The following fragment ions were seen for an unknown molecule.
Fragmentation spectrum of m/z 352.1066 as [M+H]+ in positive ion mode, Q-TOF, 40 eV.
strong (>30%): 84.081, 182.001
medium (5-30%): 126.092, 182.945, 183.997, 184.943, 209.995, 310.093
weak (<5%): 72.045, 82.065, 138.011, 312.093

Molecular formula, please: C16H18ClN3O4. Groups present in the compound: amide, benzene ring, piperidine, aryl chloride. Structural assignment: C1CC(NC(=O)Cn2c(=O)oc3cc(Cl)ccc32)CCN1C(C)=O.
